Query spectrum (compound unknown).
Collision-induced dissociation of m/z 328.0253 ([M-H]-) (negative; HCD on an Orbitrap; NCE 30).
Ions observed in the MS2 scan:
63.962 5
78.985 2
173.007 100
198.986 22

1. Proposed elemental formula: C14H10F3NO3S
2. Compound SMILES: c1(F)ccc(S(=O)(=O)CC(=O)Nc2ccc(F)cc2F)cc1
